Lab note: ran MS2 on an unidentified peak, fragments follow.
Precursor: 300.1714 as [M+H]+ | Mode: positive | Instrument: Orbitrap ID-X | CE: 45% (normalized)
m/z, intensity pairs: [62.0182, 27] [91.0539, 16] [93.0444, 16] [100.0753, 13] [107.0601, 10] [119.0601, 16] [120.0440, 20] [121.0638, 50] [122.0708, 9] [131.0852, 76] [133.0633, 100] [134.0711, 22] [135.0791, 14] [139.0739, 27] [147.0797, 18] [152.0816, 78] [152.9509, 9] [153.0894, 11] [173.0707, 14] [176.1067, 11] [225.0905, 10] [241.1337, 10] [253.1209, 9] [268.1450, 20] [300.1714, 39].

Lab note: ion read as [M+H]+, so M = 300.1714 - 1.0073 = 299.1641 Da.
Neutral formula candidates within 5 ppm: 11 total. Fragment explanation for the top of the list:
C10H21N9S +0.2 ppm, 61%
C14H22FN3O3 -1.3 ppm, 92%
C9H23ClFN7O +1.5 ppm, 38%
C8H23FN7O2P +2.1 ppm, 63%
C17H21N3O2 +2.5 ppm, 94%
Tie-break: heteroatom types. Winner C17H21N3O2 (+2.5 ppm, RDBE 9); runner-up C14H22FN3O3 needs more element kinds.
Top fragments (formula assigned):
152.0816 C7H10N3O+, loss of C10H12O
139.0739 C6H9N3O+, loss of C11H13O
134.0711 C7H8N3+, loss of C10H14O2
133.0633 C7H7N3+, loss of C10H15O2
131.0852 C10H11+, loss of C7H11N3O2
Substructures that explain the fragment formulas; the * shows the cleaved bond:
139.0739 *N(*)c1cc(COC)ncn1
We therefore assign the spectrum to O(C)Cc1cc(N2CCC(c3ccccc3OC)C2)ncn1, a compound of formula C17H21N3O2.
